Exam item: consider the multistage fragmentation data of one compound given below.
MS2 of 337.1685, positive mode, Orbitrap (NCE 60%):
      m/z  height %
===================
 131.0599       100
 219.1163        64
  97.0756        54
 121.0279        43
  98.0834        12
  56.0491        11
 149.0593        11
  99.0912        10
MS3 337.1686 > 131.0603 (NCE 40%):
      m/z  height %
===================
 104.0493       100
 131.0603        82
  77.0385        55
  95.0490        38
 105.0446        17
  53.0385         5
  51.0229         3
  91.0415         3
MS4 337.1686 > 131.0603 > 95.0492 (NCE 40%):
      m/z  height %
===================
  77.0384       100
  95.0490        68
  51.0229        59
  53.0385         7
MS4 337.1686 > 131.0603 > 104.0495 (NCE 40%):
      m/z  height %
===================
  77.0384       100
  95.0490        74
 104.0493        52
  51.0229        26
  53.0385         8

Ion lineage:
C16H25N4O2S+ -(C8H18N2O2S)-> C8H7N2+ -(CHN)-> C7H6N+
ADDUCT: [M+H]+
FORMULA: C16H24N4O2S
SMILES: CCCCS(=O)(=O)N1CCN(Cc2nc3ccccc3[nH]2)CC1
